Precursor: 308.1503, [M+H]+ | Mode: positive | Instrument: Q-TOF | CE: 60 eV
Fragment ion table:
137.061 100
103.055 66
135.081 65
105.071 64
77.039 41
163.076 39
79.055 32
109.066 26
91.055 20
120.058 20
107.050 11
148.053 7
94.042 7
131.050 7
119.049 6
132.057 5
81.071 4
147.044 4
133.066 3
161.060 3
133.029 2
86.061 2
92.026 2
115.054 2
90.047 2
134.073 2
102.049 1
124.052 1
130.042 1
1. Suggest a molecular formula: C16H21NO5
2. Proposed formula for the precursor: C16H22NO5+
3. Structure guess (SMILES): COC(=O)CC(C)NC(=O)C1COc2cc(OC)ccc2C1
